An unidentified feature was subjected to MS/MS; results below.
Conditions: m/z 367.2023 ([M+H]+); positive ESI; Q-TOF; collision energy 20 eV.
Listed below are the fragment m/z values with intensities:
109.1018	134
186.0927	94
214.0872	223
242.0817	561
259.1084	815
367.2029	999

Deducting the [M+H]+ adduct from the precursor gives 367.2023 - 1.0073 = 366.1950 Da.
At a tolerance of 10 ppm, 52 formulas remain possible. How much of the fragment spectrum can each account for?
C15H26N8OS 0.0 ppm, 100%
C22H26N2O3 +1.9 ppm, 100%
C17H27ClN6O +4.2 ppm, 100%
Tied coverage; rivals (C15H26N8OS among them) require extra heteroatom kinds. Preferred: C22H26N2O3, +1.9 ppm, RDBE 11.
Fragment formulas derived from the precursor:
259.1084 C14H15N2O3+, loss of C8H12
242.0817 C14H12NO3+, loss of C8H15N
214.0872 C13H12NO2+, loss of C9H15NO
186.0927 C12H12NO+, loss of C10H15NO2
109.1018 C8H13+, loss of C14H14N2O3
Bond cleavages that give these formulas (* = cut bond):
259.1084 *NC(=O)CN1C(=O)CC2(CCc3ccccc32)C1=O
242.0817 *C(=O)CN1C(=O)CC2(CCc3ccccc32)C1=O
214.0872 *CN1C(=O)CC2(CCc3ccccc32)C1=O
109.1018 *CCC1=CCCCC1
Compound: O=C(CN1C(=O)CC2(CCc3ccccc32)C1=O)NCCC1=CCCCC1; Formula: C22H26N2O3
